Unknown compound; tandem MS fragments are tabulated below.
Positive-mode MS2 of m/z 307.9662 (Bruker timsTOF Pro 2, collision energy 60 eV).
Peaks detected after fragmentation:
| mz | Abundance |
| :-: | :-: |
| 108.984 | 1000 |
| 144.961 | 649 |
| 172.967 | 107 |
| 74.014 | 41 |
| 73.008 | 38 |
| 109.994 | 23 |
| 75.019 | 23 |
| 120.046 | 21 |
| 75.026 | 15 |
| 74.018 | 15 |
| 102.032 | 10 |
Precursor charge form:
[M+H]+
Proposed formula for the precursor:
C9H8Cl2N3O3S+
Assign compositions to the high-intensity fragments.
144.961 C6H3Cl2+, 108.984 C6H2Cl+, 74.014 C6H2+
Predicted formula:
C9H7Cl2N3O3S
Note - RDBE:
7
What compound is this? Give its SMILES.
Cc1nonc1NS(=O)(=O)c1cc(Cl)cc(Cl)c1
